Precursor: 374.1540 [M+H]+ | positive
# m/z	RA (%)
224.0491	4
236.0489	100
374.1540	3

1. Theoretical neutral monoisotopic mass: 373.1460
2. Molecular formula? C19H23N3O3S
3. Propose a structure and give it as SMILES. CS(=O)(=O)c1ccc2ncnc(N3CC4(CCOCC4)C3C3CC3)c2c1
4. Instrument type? Orbitrap ID-X
5. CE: NCE 30%
